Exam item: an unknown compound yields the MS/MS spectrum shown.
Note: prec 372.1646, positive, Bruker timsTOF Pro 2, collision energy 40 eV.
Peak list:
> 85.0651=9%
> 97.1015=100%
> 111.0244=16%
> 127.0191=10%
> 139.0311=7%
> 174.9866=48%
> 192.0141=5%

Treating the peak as [M+H]+ leaves a neutral of 372.1646 - 1.0073 = 371.1573 Da.
Mass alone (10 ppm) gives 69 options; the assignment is C18H26FNO4S, error +1.8 ppm, RDBE 6.
Interpretation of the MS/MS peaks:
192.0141 C6H7FNO3S+, loss of C12H20O
174.9866 C6H4FO3S+, loss of C12H23NO
111.0244 C6H4FO+, loss of C12H23NO3S
97.1015 C7H13+, loss of C11H14FNO4S
85.0651 C5H9O+, loss of C13H18FNO3S
For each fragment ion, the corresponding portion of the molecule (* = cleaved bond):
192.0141 *NS(=O)(=O)c1ccc(O*)c(F)c1
174.9866 *Oc1ccc(S(*)(=O)=O)cc1F
111.0244 *Oc1ccc(*)cc1F
97.1015 *C1CCCC1(C)C
Correct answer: CC1(C)CCCC1NS(=O)(=O)c1ccc(OC2CCOCC2)c(F)c1 with formula C18H26FNO4S
